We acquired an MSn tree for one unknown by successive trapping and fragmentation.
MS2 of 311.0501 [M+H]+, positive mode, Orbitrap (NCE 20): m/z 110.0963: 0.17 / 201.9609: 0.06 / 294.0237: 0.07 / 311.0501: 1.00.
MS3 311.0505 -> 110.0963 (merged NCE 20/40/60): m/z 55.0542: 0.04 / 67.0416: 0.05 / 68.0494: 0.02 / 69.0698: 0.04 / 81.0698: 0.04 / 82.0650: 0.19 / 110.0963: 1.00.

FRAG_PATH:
C12H16BrN4O+ -(C5H4BrN3O)-> C7H12N+
Question: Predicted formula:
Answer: C12H15BrN4O
Question: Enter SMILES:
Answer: C1CCC2(NC(=O)c3ncc(Br)cn3)CCNC12
